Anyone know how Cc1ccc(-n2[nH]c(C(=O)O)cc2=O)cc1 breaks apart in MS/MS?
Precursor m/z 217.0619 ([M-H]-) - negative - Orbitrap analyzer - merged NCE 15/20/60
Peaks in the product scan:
**dominant [over 30%]** 173.0716 [C10H9N2O-]; 131.0610 [C8H7N2-]; 65.9981 [C3NO-]; 40.0189
**intermediate [5 to 30%]** 217.0614 [C11H9N2O3-]; 130.0658; 130.0532 [C8H6N2-]; 41.9981 [CNO-]
**minor [up to 5%]** 129.0579; 106.0657
